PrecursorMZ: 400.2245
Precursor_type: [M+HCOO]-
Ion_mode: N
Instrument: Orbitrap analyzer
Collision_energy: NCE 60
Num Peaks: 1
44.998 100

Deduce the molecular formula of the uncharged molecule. C21H29N3O2. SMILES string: Cc1nn(-c2ccccc2)cc1CNCC1CCC2(CCOCC2)C1O.
